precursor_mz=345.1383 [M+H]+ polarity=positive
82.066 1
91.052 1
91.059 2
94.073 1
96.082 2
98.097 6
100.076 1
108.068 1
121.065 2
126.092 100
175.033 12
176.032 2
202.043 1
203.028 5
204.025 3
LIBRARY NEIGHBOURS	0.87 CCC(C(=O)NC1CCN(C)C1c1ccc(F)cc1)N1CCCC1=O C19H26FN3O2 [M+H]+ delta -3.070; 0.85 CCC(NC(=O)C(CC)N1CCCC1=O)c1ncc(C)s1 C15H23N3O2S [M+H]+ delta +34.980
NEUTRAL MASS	344.1307
FORMULA	C17H20N4O2S
SMILES	O=C(Cc1csc(-c2ccccn2)n1)NC1CC1N1CCOCC1
NAME	rac-N-[(1R,2S)-2-(morpholin-4-yl)cyclopropyl]-2-[2-(pyridin-2-yl)-1,3-thiazol-4-yl]acetamide
INSTRUMENT	Bruker timsTOF Pro 2
COLLISION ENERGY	40 eV
CCS	181.4
